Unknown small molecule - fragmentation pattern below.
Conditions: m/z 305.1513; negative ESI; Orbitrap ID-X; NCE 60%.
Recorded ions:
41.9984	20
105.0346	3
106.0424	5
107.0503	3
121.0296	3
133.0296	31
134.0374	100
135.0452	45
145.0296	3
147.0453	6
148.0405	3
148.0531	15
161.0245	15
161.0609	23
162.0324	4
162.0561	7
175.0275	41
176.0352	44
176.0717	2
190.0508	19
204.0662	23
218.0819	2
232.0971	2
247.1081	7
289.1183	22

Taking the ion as [M-H]-, the neutral mass is 305.1513 + 1.0073 = 306.1586 Da.
Got 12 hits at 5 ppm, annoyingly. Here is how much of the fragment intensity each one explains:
C9H22N8O2S -0.2 ppm, 43%
C16H22N2O4 +2.0 ppm, 93%
C14H24F2N2OS +2.7 ppm, 42%
C11H23ClN6O2 +4.8 ppm, 20%
C16H22N2O4 was retained as the molecular formula: +2.0 ppm, RDBE 7, best fragment agreement.
MS2 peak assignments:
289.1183 C15H17N2O4-, loss of CH4
204.0662 C11H10NO3-, loss of C5H11NO
176.0352 C9H6NO3-, loss of C7H15NO
175.0275 C9H5NO3-, loss of C7H16NO
161.0609 C10H9O2-, loss of C6H12N2O2
135.0452 C8H7O2-, loss of C8H14N2O2
134.0374 C8H6O2-, loss of C8H15N2O2
133.0296 C8H5O2-, loss of C8H16N2O2
41.9984 CNO-, loss of C15H21NO3; cyanate
Parts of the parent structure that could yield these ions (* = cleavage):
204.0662 *CNC(=O)C=Cc1ccc(O)c(OC)c1
176.0352 *NC(=O)C=Cc1ccc(O)c(O*)c1
175.0275 *NC(=O)C=Cc1ccc(O)c(O*)c1
161.0609 *C(=O)C=Cc1ccc(*)c(OC)c1
What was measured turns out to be COc1cc(C=CC(=O)NCCCCNC(C)=O)ccc1O, i.e. C16H22N2O4.
